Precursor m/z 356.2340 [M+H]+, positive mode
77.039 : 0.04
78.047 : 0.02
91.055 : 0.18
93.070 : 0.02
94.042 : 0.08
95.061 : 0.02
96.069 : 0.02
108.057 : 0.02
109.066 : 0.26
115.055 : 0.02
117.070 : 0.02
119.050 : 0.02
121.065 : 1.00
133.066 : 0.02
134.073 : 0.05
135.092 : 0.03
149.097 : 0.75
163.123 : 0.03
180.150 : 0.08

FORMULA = C21H29N3O2
PRECURSOR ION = C21H30N3O2+
SMILES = COc1ccc(C(C)(C)C(=O)N2CCCC(Cc3nccn3C)C2)cc1
NAME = 2-(4-methoxyphenyl)-2-methyl-1-{3-[(1-methyl-1H-imidazol-2-yl)methyl]piperidin-1-yl}propan-1-one
INSTRUMENT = Bruker timsTOF Pro 2
COLLISION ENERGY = 60 eV
CCS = 189.0
